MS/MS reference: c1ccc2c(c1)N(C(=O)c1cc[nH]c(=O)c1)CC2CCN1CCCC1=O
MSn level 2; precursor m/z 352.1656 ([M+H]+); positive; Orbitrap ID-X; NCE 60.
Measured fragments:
249.104|0.03 213.140|0.06 145.089|0.03 144.081|0.24 132.081|0.10 130.066|0.06 122.024|1.00 119.073|0.07 118.066|0.07 113.084|0.03 112.040|0.03 109.040|0.03 98.060|0.27 94.029|0.97 70.065|0.15 70.029|0.10 69.034|0.04 67.018|0.18 56.050|0.29 41.039|0.07
